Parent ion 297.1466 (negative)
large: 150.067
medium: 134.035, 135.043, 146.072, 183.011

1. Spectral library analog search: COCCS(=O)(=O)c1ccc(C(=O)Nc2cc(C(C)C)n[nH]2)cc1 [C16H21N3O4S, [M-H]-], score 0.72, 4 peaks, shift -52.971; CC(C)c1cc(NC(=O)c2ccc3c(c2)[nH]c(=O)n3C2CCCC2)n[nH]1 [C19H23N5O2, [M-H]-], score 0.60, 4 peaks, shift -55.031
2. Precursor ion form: [M-H]-
3. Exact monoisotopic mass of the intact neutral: 298.1542
4. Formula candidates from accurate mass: C15H18N6O (-1.1 ppm), C13H27ClO5 (-2.8 ppm), C12H19FN6O2 (-4.9 ppm); 15 CHNOPSFCl formulas within 5 ppm
5. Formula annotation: C15H18N6O
6. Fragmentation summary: 150.067 C7H8N3O-, 146.072 C8H8N3-, 134.035 C6H4N3O-
7. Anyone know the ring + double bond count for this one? 10
8. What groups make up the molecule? amide, pyridine, pyrazole
9. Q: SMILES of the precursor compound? Cc1nn(C)c2ncc(C(=O)Nc3cc(C(C)C)[nH]n3)cc12
10. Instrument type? Orbitrap ID-X
11. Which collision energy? 60% (normalized)
